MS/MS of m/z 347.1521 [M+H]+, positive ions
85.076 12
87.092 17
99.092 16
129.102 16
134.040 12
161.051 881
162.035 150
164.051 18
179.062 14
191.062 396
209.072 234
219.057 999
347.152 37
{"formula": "C17H19FN4O3", "fragments": "219.057 C11H8FN2O2+, 191.062 C10H8FN2O+, 161.051 C9H6FN2+", "smiles": "CC(=O)N1CCN(C(=O)Cn2cnc3cc(F)c(C)cc3c2=O)CC1", "instrument": "Orbitrap ID-X", "collision_energy": "stepped or merged NCE 20/30/60"}
